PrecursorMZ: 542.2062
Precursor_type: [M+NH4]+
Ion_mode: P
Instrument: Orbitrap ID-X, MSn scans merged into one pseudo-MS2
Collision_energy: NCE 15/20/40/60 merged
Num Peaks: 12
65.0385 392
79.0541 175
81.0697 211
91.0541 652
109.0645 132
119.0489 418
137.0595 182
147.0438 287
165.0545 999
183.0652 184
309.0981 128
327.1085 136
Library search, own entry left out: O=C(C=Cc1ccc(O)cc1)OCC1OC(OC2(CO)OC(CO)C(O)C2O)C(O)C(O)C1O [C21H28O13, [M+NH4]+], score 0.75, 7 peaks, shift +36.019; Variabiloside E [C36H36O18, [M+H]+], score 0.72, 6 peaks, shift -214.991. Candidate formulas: C14H28F4N10O3S2 (+0.1 ppm), C20H33ClF4N2O5S (-2.1 ppm), C21H32O15 (-3.3 ppm); 237 CHNOPSFCl formulas within 5 ppm. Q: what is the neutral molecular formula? C21H32O15. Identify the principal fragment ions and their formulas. 183.0652 C9H11O4+; 165.0545 C9H9O3+; 147.0438 C9H7O2+; 137.0595 C8H9O2+; 119.0489 C8H7O+; 91.0541 C7H7+; 81.0697 C6H9+; 65.0385 C5H5+. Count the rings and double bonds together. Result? 6. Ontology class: Organic oxygen compounds > Organooxygen compounds. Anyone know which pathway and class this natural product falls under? Terpenoids; Monoterpenoids. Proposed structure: OCC1OC(OCC2OC(OC3OC=CC4C(O)C5OC5(CO)C34)C(O)C(O)C2O)C(O)C(O)C1O. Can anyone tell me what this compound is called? Rehmannioside A.
